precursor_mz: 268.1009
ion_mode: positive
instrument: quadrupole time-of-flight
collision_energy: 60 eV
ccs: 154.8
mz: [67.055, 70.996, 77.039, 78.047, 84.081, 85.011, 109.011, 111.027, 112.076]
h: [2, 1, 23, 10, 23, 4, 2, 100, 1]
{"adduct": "[M+H]+", "formula": "C13H17NO3S", "groups": "carboxylic acid; amide; piperidine; thiophene", "smiles": "CC(C(=O)N1CCCC(C(=O)O)C1)c1cccs1"}
